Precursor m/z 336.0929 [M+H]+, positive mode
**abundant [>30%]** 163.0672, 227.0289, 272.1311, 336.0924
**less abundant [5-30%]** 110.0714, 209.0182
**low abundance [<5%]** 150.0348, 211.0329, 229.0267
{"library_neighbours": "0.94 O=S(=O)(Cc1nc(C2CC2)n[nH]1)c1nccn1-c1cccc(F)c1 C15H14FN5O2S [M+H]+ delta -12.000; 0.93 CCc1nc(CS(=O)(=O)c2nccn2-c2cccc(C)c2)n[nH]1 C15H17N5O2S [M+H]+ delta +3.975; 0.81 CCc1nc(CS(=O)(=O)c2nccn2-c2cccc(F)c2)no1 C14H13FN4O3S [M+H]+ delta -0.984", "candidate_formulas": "C14H14FN5O2S (+1.2 ppm), C13H16ClF2N3O3 (+2.4 ppm), C13H16ClF6N (-5.7 ppm), C14H23ClNO2PS (-5.8 ppm); 79 CHNOPSFCl formulas within 10 ppm", "formula": "C14H14FN5O2S", "smiles": "CCc1nc(CS(=O)(=O)c2nccn2-c2cccc(F)c2)n[nH]1", "name": "5-ethyl-3-({[1-(3-fluorophenyl)-1H-imidazol-2-yl]sulfonyl}methyl)-1H-1,2,4-triazole", "instrument": "Bruker timsTOF Pro 2", "collision_energy": "20 eV", "ccs": "173.0"}
